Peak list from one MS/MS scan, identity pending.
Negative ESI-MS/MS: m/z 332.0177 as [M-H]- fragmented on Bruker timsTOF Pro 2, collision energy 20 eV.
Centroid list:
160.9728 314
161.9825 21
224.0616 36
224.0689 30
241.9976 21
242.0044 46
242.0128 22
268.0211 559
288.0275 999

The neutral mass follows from [M-H]- as 332.0177 + 1.0073 = 333.0250 Da.
Only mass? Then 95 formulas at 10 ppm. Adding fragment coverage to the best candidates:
C11H12FN3O4S2 -1.0 ppm, 100%
C14H11N3O3S2 +2.4 ppm, 99%
C12H16NO4PS2 -2.6 ppm, 99%
Final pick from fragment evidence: C11H12FN3O4S2, at -1.0 ppm, RDBE 7.
Peak-by-peak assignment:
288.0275 C10H11FN3O2S2-, loss of carbon dioxide (CO2)
268.0211 C10H10N3O2S2-, loss of CHFO2
160.9728 C5H5O2S2-, loss of C6H6FN3O2
Putative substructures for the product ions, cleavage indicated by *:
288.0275 *c1sc(S(=O)(=O)Nc2cnn(CCF)c2)cc1C
268.0211 *CCn1cc(NS(=O)(=O)c2cc(C)c(*)s2)cn1
160.9728 *c1sc(S(*)(=O)=O)cc1C
This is 5-{[1-(2-fluoroethyl)-1H-pyrazol-4-yl]sulfamoyl}-3-methylthiophene-2-carboxylic acid (C11H12FN3O4S2): Cc1cc(S(=O)(=O)Nc2cnn(CCF)c2)sc1C(=O)O
